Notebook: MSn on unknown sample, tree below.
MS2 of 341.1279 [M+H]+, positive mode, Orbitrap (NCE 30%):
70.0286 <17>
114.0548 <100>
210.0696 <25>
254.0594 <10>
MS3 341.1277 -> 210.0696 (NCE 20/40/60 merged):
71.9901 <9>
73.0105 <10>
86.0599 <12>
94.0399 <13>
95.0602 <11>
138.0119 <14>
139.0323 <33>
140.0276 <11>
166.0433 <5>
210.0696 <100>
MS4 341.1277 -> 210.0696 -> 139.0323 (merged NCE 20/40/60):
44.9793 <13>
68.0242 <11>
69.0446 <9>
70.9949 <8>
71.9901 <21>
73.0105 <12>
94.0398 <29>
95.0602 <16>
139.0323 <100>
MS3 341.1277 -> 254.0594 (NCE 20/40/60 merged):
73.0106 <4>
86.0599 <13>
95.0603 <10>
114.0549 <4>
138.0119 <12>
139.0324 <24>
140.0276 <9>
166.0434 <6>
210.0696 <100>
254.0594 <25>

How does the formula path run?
C14H21N4O4S+ -(C5H9NO3)-> C9H12N3OS+
C14H21N4O4S+ -(C4H9NO)-> C10H12N3O3S+
Question: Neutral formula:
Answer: C14H20N4O4S
Question: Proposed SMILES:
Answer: Cc1cnc(N(C(=O)N2CCOCC2)C(=O)N2CCOCC2)s1
